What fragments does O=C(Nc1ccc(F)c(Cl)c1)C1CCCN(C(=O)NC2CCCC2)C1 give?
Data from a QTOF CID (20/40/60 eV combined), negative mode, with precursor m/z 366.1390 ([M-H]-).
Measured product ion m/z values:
{144.002, 0.33}; {255.070, 1.00}
